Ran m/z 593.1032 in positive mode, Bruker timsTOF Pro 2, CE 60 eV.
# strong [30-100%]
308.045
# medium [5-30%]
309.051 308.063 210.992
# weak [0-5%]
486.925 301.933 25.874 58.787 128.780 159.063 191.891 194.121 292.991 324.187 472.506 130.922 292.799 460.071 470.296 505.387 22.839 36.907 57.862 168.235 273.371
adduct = [2M+Na]+
formula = C13H13ClFNO3
